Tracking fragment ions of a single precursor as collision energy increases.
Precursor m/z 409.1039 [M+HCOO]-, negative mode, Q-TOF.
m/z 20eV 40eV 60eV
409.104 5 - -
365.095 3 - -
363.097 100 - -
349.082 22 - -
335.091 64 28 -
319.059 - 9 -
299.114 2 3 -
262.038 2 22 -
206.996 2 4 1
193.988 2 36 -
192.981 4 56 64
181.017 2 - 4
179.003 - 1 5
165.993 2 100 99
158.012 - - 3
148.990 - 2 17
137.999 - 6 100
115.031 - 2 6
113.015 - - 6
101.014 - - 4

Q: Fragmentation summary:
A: 363.097 C15H16ClN6O3-; 349.082 C14H14ClN6O3-
Q: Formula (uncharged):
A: C15H17ClN6O3
Q: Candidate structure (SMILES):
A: COc1cc(-n2cnnn2)c(Cl)cc1C(=O)N1CCC(NC(C)=O)C1
